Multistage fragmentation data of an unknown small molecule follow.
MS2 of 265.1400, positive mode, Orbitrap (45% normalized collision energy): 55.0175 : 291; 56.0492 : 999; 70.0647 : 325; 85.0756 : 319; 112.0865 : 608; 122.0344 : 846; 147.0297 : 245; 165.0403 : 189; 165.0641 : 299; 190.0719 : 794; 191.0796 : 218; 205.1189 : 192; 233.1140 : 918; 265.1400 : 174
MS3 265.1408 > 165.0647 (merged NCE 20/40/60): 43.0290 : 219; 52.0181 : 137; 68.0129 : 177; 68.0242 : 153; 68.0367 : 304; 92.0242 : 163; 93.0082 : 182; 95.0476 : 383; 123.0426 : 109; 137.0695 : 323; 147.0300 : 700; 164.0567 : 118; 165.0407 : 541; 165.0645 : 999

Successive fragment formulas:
C11H17N6O2+ -(C5H10NO)-> C6H7N5O+
What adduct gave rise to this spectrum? [M+H]+
Neutral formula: C11H16N6O2
Assigned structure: COCc1cc(=O)n2[nH]c(N3CCNCC3)nc2n1
